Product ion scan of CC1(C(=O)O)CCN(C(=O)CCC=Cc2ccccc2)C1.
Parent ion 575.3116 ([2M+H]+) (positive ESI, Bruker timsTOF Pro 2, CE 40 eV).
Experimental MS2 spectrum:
[
288.1603 (1000) <C17H22NO3+>
130.0866 (227) <C6H12NO2+>
128.0710 (43) <C6H10NO2+>
84.0817 (87) <C5H10N+>
]
